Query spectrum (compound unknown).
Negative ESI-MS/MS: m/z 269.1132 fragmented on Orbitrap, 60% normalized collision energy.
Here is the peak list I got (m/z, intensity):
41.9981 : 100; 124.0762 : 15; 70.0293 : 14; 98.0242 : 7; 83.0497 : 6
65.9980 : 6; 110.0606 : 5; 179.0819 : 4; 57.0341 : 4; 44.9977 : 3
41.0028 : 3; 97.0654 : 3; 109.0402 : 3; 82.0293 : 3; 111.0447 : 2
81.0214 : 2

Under [M-H]-, neutral M equals 269.1132 + 1.0073 = 270.1205 Da.
For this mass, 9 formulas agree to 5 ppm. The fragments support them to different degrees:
C7H19ClN6O3 -0.9 ppm, 76%
C13H19FN2OS +1.0 ppm, 91%
C10H20F2N2O2S -3.3 ppm, 93%
C12H18N2O5 -4.1 ppm, 100%
C10H17F3N2O3 +5.0 ppm, 93%
Highest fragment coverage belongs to C12H18N2O5, which deviates by -4.1 ppm and has RDBE 5.
Here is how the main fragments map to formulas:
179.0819 C9H11N2O2-, loss of C3H6O3
124.0762 C7H10NO-, loss of C5H7NO4
110.0606 C6H8NO-, loss of C6H9NO4
98.0242 C4H4NO2-, loss of C8H13NO3
70.0293 C3H4NO-, loss of C9H13NO4
65.9980 C3NO-, loss of C9H17NO4
57.0341 C3H5O-, loss of C9H12N2O4
44.9977 CHO2-, loss of C11H16N2O3
41.9981 CNO-, loss of C11H17NO4; cyanate
The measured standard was 2-hydroxy-2-methyl-3-{[3-methyl-5-(propan-2-yl)-1,2-oxazol-4-yl]formamido}propanoic acid (C12H18N2O5), SMILES Cc1noc(C(C)C)c1C(=O)NCC(C)(O)C(=O)O.
